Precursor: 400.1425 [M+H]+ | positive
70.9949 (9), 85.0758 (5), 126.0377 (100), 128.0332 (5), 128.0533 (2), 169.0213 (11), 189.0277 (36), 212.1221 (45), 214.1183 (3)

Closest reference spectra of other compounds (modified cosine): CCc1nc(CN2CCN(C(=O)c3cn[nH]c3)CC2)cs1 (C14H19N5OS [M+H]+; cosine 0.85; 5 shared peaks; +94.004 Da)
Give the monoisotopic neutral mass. 399.1341
Deduce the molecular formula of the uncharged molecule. C17H20F3N5OS
Major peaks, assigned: 212.1221 C10H18N3S+; 189.0277 C7H4F3N2O+; 169.0213 C7H3F2N2O+; 126.0377 C6H8NS+; 85.0758 C4H9N2+
Name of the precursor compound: 4-[(2-ethyl-1,3-thiazol-4-yl)methyl]-N-[6-(trifluoromethyl)pyridin-3-yl]piperazine-1-carboxamide
Structure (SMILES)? CCc1nc(CN2CCN(C(=O)Nc3ccc(C(F)(F)F)nc3)CC2)cs1
MS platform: Bruker timsTOF Pro 2
Collision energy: 40 eV
Collision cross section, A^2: 189.4
